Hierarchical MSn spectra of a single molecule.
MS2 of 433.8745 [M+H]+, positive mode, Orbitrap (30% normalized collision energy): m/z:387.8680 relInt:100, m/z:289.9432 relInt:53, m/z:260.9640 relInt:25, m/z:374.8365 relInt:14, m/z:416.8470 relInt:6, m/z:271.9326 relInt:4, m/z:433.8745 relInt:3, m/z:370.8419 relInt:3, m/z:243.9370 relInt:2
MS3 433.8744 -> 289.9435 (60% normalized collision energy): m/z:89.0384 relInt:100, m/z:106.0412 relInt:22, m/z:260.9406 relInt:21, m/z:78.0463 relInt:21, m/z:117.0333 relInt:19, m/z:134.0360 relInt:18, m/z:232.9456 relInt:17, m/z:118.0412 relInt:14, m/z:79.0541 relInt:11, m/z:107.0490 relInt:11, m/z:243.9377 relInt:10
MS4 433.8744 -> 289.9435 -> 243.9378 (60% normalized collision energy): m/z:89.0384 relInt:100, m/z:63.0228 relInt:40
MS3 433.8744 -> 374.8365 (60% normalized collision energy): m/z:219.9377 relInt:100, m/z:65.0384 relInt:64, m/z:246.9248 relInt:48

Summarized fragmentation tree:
C9H10I2NO3+ -(H3IN)-> C9H7IO3+ -(CH2O2)-> C8H5IO+
C9H10I2NO3+ -(C2H5NO)-> C7H5I2O2+
1. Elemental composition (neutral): C9H9I2NO3
2. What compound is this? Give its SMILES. NC(Cc1cc(I)c(O)c(I)c1)C(=O)O
3. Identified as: 3,5-Diiodo-L-tyrosine
